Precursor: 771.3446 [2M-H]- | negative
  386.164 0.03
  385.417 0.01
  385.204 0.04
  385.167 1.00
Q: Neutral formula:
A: C20H23FN4O3
Q: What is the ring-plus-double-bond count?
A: 11
Q: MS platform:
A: Bruker timsTOF Pro 2
Q: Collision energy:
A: 20 eV
Q: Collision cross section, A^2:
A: 273.6
